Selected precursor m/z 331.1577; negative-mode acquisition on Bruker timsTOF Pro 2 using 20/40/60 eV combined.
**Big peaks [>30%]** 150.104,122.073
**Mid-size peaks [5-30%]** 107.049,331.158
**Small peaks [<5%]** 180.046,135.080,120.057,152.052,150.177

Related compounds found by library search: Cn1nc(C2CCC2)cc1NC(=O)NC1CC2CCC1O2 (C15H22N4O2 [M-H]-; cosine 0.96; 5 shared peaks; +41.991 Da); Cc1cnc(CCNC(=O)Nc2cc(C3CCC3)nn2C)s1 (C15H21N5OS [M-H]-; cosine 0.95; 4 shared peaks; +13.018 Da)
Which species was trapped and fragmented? [M-H]-
Suggest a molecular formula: C17H21FN4O2
Identify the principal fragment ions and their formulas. 180.046 C9H7FNO2-, 150.104 C8H12N3-, 122.073 C6H8N3-, 107.049 C7H7O-
Ring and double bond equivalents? 9
Report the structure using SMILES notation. c1c(C2CCC2)nn(C)c1NC(=O)NCc1cc(F)cc(OC)c1
